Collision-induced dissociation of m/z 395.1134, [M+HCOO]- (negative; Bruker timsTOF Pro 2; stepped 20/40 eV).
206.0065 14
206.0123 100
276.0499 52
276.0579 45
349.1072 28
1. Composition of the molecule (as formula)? C16H19ClN4O3
2. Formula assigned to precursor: C17H20ClN4O5-
3. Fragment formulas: 349.1072 C16H18ClN4O3-, 206.0123 C9H5ClN3O-
4. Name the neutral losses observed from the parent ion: CH2O2 (formic acid from the adduct) to 349.1072
5. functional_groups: amide; alcohol; benzene ring; piperidine; aryl chloride
6. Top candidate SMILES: CNC(=O)CC1(O)CCCN(c2nc(-c3cccc(Cl)c3)no2)C1
